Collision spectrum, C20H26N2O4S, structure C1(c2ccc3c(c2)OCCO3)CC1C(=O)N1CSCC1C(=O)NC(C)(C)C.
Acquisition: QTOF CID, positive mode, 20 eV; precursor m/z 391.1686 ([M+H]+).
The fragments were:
175.076	3	C11H11O2+
189.106	7	C8H17N2OS+
203.071	100	C12H11O3+
256.098	3	C15H14NO3+
290.085	8	C15H16NO3S+
318.080	37	C16H16NO4S+
320.077	4
335.106	2	C16H19N2O4S+
391.168	7	C20H27N2O4S+
